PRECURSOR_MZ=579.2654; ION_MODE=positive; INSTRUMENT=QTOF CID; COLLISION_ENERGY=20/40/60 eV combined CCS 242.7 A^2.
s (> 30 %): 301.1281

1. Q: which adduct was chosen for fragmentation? [2M+Na]+
2. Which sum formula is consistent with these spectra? C13H18N4O3
3. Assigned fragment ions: 301.1281 C13H18N4NaO3+
